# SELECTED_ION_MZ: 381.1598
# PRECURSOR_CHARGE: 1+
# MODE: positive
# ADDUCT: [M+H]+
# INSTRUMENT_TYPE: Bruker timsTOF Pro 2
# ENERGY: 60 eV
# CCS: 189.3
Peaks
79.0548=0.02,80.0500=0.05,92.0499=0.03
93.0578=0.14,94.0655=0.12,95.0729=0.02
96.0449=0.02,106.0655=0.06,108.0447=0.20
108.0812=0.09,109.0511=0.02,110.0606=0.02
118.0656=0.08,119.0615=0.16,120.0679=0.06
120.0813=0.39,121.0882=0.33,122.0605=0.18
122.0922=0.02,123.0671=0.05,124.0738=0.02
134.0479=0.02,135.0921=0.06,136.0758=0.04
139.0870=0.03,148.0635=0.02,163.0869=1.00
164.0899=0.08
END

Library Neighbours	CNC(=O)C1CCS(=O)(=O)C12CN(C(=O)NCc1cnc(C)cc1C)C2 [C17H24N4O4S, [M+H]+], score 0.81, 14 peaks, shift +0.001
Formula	C17H24N4O4S
Fragments	163.0869 C9H11N2O+, 121.0882 C8H11N+, 120.0813 C8H10N+
Smiles	CCc1cnccc1CNC(=O)N1CC2(C1)C(C(=O)NC)CCS2(=O)=O
